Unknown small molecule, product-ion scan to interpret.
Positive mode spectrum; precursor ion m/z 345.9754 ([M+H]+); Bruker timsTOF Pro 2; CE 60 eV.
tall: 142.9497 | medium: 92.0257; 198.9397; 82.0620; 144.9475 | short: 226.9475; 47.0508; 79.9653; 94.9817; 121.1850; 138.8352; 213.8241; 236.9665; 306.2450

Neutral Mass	344.9670
Precursor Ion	C12H13BrNO4S+
Formula	C12H12BrNO4S
Rdbe	7
Smiles	c1cc(C(=O)O)c(Br)cc1S(=O)(=O)N1CC=CCC1
